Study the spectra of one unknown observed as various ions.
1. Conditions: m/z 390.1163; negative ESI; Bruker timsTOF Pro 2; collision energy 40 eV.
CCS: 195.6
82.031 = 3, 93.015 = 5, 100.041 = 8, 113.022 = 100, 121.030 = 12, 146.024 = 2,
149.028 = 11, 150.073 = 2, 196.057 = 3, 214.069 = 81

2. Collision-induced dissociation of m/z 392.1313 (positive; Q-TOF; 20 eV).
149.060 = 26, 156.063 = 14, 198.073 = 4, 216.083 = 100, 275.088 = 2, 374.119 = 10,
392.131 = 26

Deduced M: 391.1236 from 390.1163 as [M-H]-; 391.1240 from 392.1313 as [M+H]+.
1. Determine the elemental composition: C20H19F2NO5
2. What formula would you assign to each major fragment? from the [M-H]- precursor, 214.069 C10H10F2NO2-, 149.028 C8H4FNO-, 121.030 C7H5O2-, 113.022 C6H3F2-, 100.041 C4H6NO2-
3. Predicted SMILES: O=C(O)CCN(Cc1cccc(F)c1F)C(=O)Cc1ccc2c(c1)OCCO2
4. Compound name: 3-{N-[(2,3-difluorophenyl)methyl]-2-(2,3-dihydro-1,4-benzodioxin-6-yl)acetamido}propanoic acid
